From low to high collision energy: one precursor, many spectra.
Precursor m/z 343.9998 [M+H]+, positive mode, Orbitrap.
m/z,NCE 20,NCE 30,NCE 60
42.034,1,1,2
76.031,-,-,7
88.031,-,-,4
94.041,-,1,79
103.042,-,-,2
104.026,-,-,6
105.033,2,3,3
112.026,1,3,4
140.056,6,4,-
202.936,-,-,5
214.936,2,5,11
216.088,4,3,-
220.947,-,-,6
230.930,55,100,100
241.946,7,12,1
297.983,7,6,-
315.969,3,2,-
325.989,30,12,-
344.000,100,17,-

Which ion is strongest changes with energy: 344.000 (C10H11IN5O+) at the low end, 230.930 (C7H4IO+) at the high end.
fragments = 325.989 C10H9IN5+; 230.930 C7H4IO+; 214.936 C7H4I+
formula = C10H10IN5O
smiles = CCn1nnc(NC(=O)c2ccccc2I)n1
